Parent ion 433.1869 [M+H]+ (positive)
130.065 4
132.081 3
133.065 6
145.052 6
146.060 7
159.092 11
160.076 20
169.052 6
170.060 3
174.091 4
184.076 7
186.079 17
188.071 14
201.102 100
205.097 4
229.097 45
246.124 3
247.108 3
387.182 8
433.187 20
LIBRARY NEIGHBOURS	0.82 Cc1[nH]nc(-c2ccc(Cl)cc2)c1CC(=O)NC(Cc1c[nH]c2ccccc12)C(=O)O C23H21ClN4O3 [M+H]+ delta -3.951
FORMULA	C24H24N4O4
PRECURSOR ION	C24H25N4O4+
CLASS	Organic acids and derivatives > Carboxylic acids and derivatives
GROUPS	carboxylic acid, amide, methoxy, benzene ring, indole, pyrazole
SMILES	COc1ccc(-c2n[nH]c(C)c2CC(=O)NC(Cc2c[nH]c3ccccc23)C(=O)O)cc1
NAME	(2S)-3-(1H-Indol-3-YL)-2-((2-(3-(4-methoxyphenyl)-5-methyl-1H-pyrazol-4-YL)acetyl)amino)propanoic acid
INSTRUMENT	Orbitrap ID-X
COLLISION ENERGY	merged NCE 20/30/60
